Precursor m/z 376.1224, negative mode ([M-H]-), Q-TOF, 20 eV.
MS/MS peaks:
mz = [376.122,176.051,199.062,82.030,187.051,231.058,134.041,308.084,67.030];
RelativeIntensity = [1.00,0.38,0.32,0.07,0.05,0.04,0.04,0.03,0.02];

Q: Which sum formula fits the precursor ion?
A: C20H15FN5O2-
Q: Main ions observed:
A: 231.058 C12H8FN2O2-, 199.062 C10H7N4O-, 187.051 C10H7N2O2-, 176.051 C10H7FNO-, 82.030 C4H4NO-
Q: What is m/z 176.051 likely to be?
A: C10H7FNO-
Q: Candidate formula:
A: C20H16FN5O2
Q: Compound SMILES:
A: Cc1onc(-c2ccc(F)cc2)c1C(=O)NCc1cccnc1-n1cccn1
